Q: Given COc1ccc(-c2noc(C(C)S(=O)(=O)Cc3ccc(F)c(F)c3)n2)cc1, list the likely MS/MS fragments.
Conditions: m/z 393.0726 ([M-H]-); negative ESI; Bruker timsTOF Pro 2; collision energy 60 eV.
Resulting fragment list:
strong (>30%): 118.030 127.036 [C7H5F2-]
medium (5-30%): 107.030 [C7H4F-] 186.043 187.051 [C10H7N2O2-]
weak (<5%): 63.964 [O2S-] 90.035
CCS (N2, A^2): 190.4
